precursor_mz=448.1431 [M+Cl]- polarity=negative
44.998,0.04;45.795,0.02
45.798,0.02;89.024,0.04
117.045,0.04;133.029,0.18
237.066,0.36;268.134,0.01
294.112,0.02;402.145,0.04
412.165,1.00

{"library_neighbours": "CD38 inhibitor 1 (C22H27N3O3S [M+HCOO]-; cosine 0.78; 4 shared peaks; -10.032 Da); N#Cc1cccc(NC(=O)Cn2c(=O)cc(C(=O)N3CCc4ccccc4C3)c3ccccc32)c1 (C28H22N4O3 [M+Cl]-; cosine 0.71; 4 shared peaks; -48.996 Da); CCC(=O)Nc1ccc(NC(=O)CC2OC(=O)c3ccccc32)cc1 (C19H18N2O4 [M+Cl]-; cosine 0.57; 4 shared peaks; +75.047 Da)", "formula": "C25H23N3O3", "fragments": "133.029 C8H5O2-, 117.045 C7H5N2-", "smiles": "CCc1cccc(C)c1NC(=O)COc1ccccc1C(=O)Nc1ccc(C#N)cc1", "instrument": "Orbitrap ID-X", "collision_energy": "15% (normalized)"}
